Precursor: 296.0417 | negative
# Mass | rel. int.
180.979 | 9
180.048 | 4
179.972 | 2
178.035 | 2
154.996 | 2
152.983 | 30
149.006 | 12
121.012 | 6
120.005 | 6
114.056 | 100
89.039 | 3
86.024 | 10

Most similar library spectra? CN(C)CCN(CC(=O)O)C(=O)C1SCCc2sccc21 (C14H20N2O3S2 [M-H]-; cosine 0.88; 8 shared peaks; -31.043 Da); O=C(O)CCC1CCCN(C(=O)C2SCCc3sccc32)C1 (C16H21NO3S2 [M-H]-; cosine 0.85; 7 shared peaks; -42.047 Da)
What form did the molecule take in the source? [M-H]-
exact_mass_neutral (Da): 297.0493
Candidate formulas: C13H15NO3S2 (-1.2 ppm), C11H6F3N5O2 (+5.4 ppm), C10H17Cl2N3OS (+6.9 ppm), C10H10F3NO6 (+9.9 ppm); 49 CHNOPSFCl formulas within 10 ppm
Neutral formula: C13H15NO3S2
Determine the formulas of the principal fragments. 152.983 C7H5S2-, 149.006 C8H5OS-, 114.056 C5H8NO2-
Molecular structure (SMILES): O=C(O)CN(C(=O)C1SCCc2sccc21)C1CC1
Best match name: 2-(N-cyclopropyl-1-{4H,6H,7H-thieno[3,2-c]thiopyran-4-yl}formamido)acetic acid
Instrument: Bruker timsTOF Pro 2
Which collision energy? 40 eV
Collision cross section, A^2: 167.1
